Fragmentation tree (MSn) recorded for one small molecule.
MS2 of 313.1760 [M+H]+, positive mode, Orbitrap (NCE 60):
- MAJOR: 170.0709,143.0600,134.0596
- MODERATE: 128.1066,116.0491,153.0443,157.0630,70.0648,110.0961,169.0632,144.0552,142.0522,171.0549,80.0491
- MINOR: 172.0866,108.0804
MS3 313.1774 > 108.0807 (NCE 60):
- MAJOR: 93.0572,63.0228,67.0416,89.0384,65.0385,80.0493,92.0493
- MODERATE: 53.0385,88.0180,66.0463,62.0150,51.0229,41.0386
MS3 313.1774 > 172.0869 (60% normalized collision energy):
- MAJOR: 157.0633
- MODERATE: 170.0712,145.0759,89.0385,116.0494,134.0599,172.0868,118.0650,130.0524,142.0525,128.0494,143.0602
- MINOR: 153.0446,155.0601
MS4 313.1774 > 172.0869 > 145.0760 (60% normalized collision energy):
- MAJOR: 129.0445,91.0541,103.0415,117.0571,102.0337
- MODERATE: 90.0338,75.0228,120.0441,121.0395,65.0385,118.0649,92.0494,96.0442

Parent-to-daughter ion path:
C16H21N6O+ -(C9H11N5O)-> C7H10N+
- Which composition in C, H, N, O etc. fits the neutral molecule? C16H20N6O
- Structure, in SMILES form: CC1CN(Cc2cn(-c3ccc4nc[nH]c4c3)nn2)CC(C)O1
